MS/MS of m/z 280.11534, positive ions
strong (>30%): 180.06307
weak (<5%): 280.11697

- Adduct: [M+Na]+
- Theoretical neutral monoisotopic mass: 257.1263
- From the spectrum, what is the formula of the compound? C12H19NO5
- Proposed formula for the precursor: C12H19NNaO5+
- Formula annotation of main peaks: 180.06307 C7H11NNaO3+
- Structure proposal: O(CC)C(=O)C1CCC(=O)N1C(=O)OC(C)(C)C
- MS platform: Orbitrap ID-X
- CE: stepped or merged NCE 15/20/60
